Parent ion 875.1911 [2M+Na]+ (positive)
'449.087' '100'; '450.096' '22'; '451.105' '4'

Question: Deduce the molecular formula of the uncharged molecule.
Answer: C20H18N4O5S
Question: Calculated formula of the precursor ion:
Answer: C40H36N8NaO10S2+
Question: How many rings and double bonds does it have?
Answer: 14
Question: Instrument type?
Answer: Bruker timsTOF Pro 2
Question: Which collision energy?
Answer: 20 eV
Question: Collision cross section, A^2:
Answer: 277.1
